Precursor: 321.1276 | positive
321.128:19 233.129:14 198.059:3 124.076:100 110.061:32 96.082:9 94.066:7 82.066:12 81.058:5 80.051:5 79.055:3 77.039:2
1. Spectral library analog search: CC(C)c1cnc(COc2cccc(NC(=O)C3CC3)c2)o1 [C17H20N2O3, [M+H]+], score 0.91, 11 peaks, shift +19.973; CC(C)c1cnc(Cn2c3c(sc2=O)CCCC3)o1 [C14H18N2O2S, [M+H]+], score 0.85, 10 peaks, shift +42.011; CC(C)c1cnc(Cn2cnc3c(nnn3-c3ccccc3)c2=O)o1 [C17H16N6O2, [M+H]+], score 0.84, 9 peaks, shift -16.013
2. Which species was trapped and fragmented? [M+H]+
3. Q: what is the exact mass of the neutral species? 320.1195
4. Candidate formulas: C16H20N2O3S (+2.7 ppm), C8H16F4N6O3 (-5.2 ppm), C13H18F2N2O5 (+6.1 ppm), C11H20F4N2O2S (+6.8 ppm), C10H20ClF3N4O2 (-7.4 ppm); 56 CHNOPSFCl formulas within 10 ppm
5. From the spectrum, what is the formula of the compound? C16H20N2O3S
6. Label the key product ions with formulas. 233.129 C13H17N2O2+; 124.076 C7H10NO+; 110.061 C6H8NO+; 96.082 C6H10N+; 94.066 C6H8N+; 82.066 C5H8N+; 81.058 C5H7N+; 80.051 C5H6N+
7. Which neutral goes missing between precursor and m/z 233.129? C3H4OS
8. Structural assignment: CSCC(=O)Nc1ccc(OCc2ncc(C(C)C)o2)cc1
9. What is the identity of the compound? 2-(methylsulfanyl)-N-(4-{[5-(propan-2-yl)-1,3-oxazol-2-yl]methoxy}phenyl)acetamide
10. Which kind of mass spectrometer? Bruker timsTOF Pro 2
11. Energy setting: 20/40/60 eV combined
12. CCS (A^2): 183.2
